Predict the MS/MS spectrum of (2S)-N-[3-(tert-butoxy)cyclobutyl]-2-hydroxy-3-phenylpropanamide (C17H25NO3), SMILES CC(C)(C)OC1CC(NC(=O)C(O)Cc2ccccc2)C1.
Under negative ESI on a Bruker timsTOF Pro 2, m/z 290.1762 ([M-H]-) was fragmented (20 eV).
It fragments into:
m/z  Rel. Int.  annotation
73.065  2  C4H9O-
91.056  6  C7H7-
124.040  2  C6H6NO2-
198.093  46  C13H12NO-
198.113  95  C10H16NO3-
272.166  100  C17H22NO2-
290.175  28  C17H24NO3-
Collision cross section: 181.7
